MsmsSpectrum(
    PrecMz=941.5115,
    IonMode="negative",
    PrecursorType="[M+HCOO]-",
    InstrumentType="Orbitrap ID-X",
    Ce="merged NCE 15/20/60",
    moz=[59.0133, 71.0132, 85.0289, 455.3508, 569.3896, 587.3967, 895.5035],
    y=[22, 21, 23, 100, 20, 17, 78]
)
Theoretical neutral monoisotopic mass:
896.5133
Formula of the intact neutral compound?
C47H76O16
Please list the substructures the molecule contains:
carboxylic acid, alcohol, glycoside
Output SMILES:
CC1OC(OC2C(OC3CCC4(C)C(CCC5(C)C4CC=C4C6CC(C)(C)CCC6(C(=O)O)CCC45C)C3(C)C)OCC(OC3OC(CO)C(O)C(O)C3O)C2O)C(O)C(O)C1O
Exam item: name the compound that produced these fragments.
Hederacolchiside A1
